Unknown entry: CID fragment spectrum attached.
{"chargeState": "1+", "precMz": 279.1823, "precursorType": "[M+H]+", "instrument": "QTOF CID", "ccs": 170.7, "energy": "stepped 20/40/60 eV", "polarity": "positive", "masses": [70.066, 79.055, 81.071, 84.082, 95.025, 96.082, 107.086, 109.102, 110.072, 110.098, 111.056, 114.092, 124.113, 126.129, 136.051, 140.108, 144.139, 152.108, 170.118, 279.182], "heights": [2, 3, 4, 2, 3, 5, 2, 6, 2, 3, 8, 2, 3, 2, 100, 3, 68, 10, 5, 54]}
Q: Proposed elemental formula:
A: C14H22N4O2
Q: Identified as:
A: 4-(2-hydroxyethyl)-N-(2-methylpyrimidin-4-yl)azepane-1-carboxamide
Q: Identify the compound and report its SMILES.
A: Cc1nccc(NC(=O)N2CCCC(CCO)CC2)n1
